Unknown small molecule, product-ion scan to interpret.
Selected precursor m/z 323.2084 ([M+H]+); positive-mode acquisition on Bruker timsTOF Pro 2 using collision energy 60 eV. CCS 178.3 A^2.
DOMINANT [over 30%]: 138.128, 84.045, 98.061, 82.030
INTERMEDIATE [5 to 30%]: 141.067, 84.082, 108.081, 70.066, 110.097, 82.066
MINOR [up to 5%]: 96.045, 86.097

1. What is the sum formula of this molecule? C16H26N4O3
2. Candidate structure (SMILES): CN1C(=O)CCC(NC(=O)NC2CC(N3CCCCC3)C2)C1=O
